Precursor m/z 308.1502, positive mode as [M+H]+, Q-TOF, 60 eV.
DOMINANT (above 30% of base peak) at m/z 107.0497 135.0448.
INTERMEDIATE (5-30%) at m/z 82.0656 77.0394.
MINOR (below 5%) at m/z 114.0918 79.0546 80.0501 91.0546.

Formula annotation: C16H21NO5
Structure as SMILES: COCC1CC(OC)CN1C(=O)Cc1ccc(C(=O)O)cc1
Substance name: 4-{2-[(2S,4S)-4-methoxy-2-(methoxymethyl)pyrrolidin-1-yl]-2-oxoethyl}benzoic acid
